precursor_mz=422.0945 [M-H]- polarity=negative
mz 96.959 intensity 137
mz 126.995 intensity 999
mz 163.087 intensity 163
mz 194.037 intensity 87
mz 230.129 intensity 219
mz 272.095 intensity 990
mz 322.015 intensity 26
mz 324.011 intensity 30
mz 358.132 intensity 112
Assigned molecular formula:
C19H22ClN3O4S
What's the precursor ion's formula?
C19H21ClN3O4S-
Assign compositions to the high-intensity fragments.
358.132 C19H21ClN3O2-; 230.129 C13H16N3O-; 194.037 C10H9ClNO-; 96.959 HO4S-
Total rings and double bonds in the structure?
10
Putative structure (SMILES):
Cc1cc2c(cc1NC(=O)C(C)(C)Oc1ccc(Cl)cc1)N(C)S(=O)(=O)N2C
MS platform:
Orbitrap ID-X
Energy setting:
NCE 30%
